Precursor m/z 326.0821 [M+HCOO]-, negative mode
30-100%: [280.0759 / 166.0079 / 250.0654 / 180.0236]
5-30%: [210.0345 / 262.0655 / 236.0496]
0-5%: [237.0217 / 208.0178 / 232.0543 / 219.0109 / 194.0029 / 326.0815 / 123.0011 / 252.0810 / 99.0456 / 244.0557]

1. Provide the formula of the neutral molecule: C12H15N3O3S
2. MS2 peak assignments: 280.0759 C12H14N3O3S-; 250.0654 C11H12N3O2S-; 166.0079 C6H4N3OS-
3. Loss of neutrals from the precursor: CH2O2 (formic acid from the adduct) to 280.0759
4. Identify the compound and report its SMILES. Cc1nsc2ncn(CC(O)C3(O)CCC3)c(=O)c12
5. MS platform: Bruker timsTOF Pro 2
6. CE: 20 eV
7. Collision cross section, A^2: 171.6
